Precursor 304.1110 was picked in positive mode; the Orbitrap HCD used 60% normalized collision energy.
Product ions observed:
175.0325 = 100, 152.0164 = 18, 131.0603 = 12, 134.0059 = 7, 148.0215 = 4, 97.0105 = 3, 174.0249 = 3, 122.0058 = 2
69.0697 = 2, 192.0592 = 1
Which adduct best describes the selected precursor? [M+H]+
Monoisotopic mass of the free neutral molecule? 303.1041
Q: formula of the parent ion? C15H18N3O2S+
Calculated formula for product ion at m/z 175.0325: C9H7N2S+
Which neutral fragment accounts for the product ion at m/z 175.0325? C6H11NO2
Write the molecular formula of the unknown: C15H17N3O2S
How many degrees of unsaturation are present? 9
Which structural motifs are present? carbamate; thiophene
In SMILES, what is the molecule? O=C(NCc1nccnc1-c1ccsc1)OC1CCCC1
